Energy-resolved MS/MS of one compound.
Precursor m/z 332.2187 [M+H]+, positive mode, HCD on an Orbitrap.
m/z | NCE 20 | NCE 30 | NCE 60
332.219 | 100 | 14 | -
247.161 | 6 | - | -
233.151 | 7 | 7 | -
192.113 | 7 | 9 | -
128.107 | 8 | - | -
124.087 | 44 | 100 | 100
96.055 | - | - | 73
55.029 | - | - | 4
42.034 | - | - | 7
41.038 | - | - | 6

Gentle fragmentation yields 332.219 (C16H26N7O+) as the main ion, while stronger fragmentation makes 124.087 (C6H10N3+) the main ion.
Annotate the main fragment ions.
124.087 C6H10N3+; 96.055 C4H6N3+
Write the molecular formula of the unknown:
C16H25N7O
Report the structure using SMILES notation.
C(NCC1CCC(c2nc(C3CC3)n[nH]2)O1)c1nn(CC)nc1C
